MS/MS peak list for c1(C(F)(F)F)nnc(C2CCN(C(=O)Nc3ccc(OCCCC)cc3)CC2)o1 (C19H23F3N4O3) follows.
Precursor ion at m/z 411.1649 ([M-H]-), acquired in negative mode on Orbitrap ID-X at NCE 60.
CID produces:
# Dominant [above 30% of base peak]
41.998, 68.995, 134.024
